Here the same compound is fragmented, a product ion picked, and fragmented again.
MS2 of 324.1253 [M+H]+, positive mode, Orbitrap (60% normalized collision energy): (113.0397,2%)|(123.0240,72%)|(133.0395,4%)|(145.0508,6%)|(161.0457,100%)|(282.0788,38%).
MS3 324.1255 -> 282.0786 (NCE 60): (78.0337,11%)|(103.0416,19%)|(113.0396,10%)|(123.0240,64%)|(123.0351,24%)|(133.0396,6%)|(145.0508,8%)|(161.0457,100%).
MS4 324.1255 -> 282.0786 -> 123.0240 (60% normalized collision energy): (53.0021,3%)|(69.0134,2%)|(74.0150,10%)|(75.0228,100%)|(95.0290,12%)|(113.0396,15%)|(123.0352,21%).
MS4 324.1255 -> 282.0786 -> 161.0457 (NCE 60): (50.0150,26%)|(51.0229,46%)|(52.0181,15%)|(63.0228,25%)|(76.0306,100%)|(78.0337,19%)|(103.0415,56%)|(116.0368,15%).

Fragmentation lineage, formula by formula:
C17H15FN5O+ -(C3H6)-> C14H9FN5O+
Suggest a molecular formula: C17H14FN5O
Proposed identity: 6-[5-(4-FLUOROPHENYL)-1,2,4-OXADIAZOL-3-YL]-1-(PROPAN-2-YL)-1H-1,2,3-BENZOTRIAZOLE
SMILES: CC(C)n1nnc2ccc(-c3noc(-c4ccc(F)cc4)n3)cc21
